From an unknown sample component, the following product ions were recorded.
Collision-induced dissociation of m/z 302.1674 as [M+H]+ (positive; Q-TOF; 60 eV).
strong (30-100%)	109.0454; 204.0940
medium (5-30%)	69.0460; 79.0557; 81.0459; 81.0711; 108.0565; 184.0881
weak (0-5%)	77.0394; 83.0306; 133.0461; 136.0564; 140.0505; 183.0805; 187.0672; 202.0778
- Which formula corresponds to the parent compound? C17H20FN3O
- Translate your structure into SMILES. OCC1CCCC1Nc1ccnc(Cc2ccc(F)cc2)n1
